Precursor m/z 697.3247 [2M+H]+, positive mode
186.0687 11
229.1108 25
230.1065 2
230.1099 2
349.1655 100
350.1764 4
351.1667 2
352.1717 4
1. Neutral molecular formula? C20H20N4O2
2. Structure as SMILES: Cc1nnc(-c2ccc(C(=O)N3CCOCC3c3ccccc3)cc2)[nH]1
3. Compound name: 4-[4-(5-methyl-4H-1,2,4-triazol-3-yl)benzoyl]-3-phenylmorpholine
4. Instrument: Bruker timsTOF Pro 2
5. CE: 40 eV
6. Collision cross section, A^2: 269.9
